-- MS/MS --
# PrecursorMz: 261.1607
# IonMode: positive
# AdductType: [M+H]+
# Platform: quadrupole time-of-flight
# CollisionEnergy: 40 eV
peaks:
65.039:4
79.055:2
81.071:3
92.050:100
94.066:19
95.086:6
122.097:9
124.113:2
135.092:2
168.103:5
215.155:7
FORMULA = C15H20N2O2
GROUPS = carboxylic acid, tertiary amine, pyridine, pyrrolidine
SMILES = O=C(O)C1CC2CCCCC2N1Cc1cccnc1
